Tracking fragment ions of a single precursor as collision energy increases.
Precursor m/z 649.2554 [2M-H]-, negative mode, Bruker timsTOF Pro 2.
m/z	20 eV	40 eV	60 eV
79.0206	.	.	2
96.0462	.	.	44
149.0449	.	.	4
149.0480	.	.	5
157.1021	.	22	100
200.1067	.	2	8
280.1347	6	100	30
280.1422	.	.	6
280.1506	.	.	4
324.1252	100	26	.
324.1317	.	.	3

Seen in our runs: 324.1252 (C19H18NO4-) tops the low-energy scan, 157.1021 (C12H13-) tops the high-energy scan.
Anyone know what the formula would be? C19H19NO4. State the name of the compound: 5-[({3',4'-dihydro-2'H-spiro[cyclopropane-1,1'-naphthalen]-3-yl}formamido)methyl]furan-2-carboxylic acid. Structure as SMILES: O=C(O)c1ccc(CNC(=O)C2CC23CCCc2ccccc23)o1.
